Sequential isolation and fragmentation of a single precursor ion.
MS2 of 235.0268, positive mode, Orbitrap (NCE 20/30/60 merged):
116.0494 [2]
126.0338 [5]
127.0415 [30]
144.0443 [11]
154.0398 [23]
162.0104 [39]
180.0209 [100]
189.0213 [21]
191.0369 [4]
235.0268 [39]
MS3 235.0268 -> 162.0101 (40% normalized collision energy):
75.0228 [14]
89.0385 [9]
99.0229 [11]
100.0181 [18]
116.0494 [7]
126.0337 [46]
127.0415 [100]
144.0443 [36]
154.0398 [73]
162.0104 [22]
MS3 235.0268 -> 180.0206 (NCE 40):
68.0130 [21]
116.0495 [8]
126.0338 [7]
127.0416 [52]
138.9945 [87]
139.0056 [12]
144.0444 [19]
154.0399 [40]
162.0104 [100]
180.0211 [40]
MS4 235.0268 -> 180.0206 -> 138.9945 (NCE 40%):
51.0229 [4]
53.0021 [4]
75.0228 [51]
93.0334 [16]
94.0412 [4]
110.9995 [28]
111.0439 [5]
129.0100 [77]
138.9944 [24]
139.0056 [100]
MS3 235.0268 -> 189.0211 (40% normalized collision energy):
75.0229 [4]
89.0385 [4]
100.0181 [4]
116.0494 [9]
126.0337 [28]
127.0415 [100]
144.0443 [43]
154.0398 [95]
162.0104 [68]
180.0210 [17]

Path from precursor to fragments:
C11H8ClN2O2+ -(C2HNO)-> C9H7ClNO+ -(C2H3N)-> C7H4ClO+
C11H8ClN2O2+ -(CH2O2)-> C10H6ClN2+
1. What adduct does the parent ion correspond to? [M+H]+
2. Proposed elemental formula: C11H7ClN2O2
3. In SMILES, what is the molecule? O=C(O)c1cc(-c2ccccc2Cl)ncn1
4. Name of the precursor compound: 6-(2-chlorophenyl)pyrimidine-4-carboxylic acid
